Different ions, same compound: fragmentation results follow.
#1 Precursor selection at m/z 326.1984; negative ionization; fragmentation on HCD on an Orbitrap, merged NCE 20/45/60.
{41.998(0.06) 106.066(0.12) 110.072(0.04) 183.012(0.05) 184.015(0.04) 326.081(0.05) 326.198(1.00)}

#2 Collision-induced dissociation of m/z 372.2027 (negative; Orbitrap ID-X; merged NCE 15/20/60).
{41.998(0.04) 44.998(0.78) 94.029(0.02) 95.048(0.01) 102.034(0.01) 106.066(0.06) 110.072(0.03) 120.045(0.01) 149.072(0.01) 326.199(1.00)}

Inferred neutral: 327.2057 from 326.1984 as [M-H]-, 327.2045 from 372.2027 as [M+HCOO]-
- Molecular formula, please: C18H25N5O
- Top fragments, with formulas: from the [M+HCOO]- precursor, 326.199 C18H24N5O-; 110.072 C5H8N3-; 106.066 C7H8N-; 41.998 CNO-
- Resolved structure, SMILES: CCc1cncc(C(=O)NC2CCCN(c3cc(C)nn3C)C2)c1
